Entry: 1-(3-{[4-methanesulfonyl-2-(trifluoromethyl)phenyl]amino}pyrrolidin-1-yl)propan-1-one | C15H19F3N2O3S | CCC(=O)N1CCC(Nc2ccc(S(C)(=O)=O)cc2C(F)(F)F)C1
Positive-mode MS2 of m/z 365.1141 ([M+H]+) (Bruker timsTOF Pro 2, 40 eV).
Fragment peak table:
mz:70.0654 I:29 id:C4H8N+ / mz:126.0906 I:3 id:C7H12NO+ / mz:162.0596 I:4 / mz:210.0957 I:2 / mz:241.0447 I:100 / mz:243.0430 I:6 / mz:261.0507 I:44 id:C10H11F2N2O2S+ / mz:263.0445 I:2 / mz:269.0760 I:17 id:C12H14FN2O2S+ / mz:289.0827 I:25 / mz:309.0871 I:2 id:C15H15F2N2OS+
CCS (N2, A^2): 181.6
